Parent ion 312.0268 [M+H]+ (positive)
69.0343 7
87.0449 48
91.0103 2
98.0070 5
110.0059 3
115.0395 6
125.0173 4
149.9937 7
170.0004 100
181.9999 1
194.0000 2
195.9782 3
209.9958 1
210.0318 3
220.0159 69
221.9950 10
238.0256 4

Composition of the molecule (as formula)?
C9H8F3N3O4S
Assign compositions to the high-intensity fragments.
238.0256 C7H7F3N3OS+; 195.9782 C4HF3N3OS+; 115.0395 C5H7O3+; 87.0449 C4H7O2+; 69.0343 C4H5O+
Propose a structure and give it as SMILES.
O=C(O)C1CCC(C(=O)Nc2nnc(C(F)(F)F)s2)O1
Instrument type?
Bruker timsTOF Pro 2
CE:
40 eV
CCS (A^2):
157.1
